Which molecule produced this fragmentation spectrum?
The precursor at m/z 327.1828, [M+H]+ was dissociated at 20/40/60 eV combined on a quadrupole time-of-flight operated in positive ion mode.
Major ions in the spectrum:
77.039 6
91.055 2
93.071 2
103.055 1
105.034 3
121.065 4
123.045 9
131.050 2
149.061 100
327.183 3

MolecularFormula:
C18H22N4O2
Candidate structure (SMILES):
c1cc2c(cc1CN1CCC(n3cc(C4CC4)nn3)C1)OCCO2
Annotated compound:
4-cyclopropyl-1-{1-[(2,3-dihydro-1,4-benzodioxin-6-yl)methyl]pyrrolidin-3-yl}-1H-1,2,3-triazole
